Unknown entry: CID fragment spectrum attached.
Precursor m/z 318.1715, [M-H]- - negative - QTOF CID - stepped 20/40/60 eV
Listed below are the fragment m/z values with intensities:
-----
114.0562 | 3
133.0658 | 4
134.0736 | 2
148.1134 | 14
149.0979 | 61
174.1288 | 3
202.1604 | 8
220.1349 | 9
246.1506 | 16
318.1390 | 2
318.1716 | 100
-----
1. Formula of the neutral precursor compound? C18H25NO4
2. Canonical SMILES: CC(Oc1ccc(C(C)(C)C)cc1)C(=O)NC1CC(C(=O)O)C1
3. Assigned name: (1s,3s)-3-[2-(4-tert-butylphenoxy)propanamido]cyclobutane-1-carboxylic acid
